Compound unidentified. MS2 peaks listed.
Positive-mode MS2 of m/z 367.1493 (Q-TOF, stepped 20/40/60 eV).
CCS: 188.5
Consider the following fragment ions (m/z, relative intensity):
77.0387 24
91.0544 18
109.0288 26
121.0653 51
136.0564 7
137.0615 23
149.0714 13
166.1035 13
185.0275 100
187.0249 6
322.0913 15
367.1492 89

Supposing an [M+H]+ ion, M works out to 367.1493 - 1.0073 = 366.1420 Da.
Neutral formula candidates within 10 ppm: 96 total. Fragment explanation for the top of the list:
C11H23FN8OS2 0.0 ppm, 100%
C18H21ClF2N4 -0.7 ppm, 100%
C16H17F3N6O +1.2 ppm, 100%
C18H23FN2O3S +1.9 ppm, 100%
C12H19N10O2P -2.7 ppm, 100%
The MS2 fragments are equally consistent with C18H23FN2O3S and with C18H21ClF2N4; C18H23FN2O3S is the formula (+1.9 ppm, RDBE 8).
Identify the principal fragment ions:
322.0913 C16H17FNO3S+, loss of dimethylamine or ethylamine (C2H7N)
185.0275 C8H9O3S+, loss of C10H15FN2
166.1035 C10H13FN+, loss of C8H11NO3S
136.0564 C8H7FN+, loss of C10H17NO3S
121.0653 C8H9O+, loss of C10H15FN2O2S
91.0544 C7H7+, loss of C11H17FN2O3S; benzyl/tropylium
77.0387 C6H5+, loss of C12H19FN2O3S; phenyl
Substructures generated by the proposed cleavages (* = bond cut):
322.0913 *C(CNS(=O)(=O)c1ccc(OCC)cc1)c1cccc(F)c1
185.0275 *S(=O)(=O)c1ccc(OCC)cc1
166.1035 *CC(c1cccc(F)c1)N(C)C
121.0653 *c1ccc(OCC)cc1
Correct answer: CCOc1ccc(S(=O)(=O)NCC(c2cccc(F)c2)N(C)C)cc1 with formula C18H23FN2O3S
